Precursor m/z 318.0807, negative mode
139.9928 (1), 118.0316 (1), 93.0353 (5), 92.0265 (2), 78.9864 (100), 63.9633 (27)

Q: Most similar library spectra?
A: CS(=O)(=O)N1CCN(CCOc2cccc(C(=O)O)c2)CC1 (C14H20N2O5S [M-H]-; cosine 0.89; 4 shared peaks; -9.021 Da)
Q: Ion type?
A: [M-H]-
Q: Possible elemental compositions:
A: C10H16F3NO7 (+0.3 ppm), C16H17NO4S (+0.5 ppm), C8H16ClF2N5O4 (+6.5 ppm), C10H17ClF3N3O3 (-9.6 ppm); 56 CHNOPSFCl formulas within 10 ppm
Q: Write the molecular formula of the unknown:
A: C16H17NO4S
Q: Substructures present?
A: amide; sulfone; methoxy; benzene ring
Q: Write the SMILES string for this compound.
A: c1(OC)ccc(CNC(=O)c2ccccc2S(C)(=O)=O)cc1
Q: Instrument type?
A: Bruker timsTOF Pro 2
Q: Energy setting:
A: 60 eV
Q: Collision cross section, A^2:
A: 177.1
